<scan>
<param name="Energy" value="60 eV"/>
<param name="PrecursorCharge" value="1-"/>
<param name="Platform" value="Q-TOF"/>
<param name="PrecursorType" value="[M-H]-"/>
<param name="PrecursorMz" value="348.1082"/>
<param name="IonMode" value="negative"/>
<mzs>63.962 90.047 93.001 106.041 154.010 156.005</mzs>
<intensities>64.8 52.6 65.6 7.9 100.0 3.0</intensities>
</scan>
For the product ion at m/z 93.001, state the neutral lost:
C16H14FNO
Molecular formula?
C18H20FNO3S
From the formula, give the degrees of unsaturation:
9
Which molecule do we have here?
2-[3-(ethanesulfonyl)phenyl]-N-[(3-fluoro-4-methylphenyl)methyl]acetamide
What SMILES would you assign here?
CCS(=O)(=O)c1cccc(CC(=O)NCc2ccc(C)c(F)c2)c1
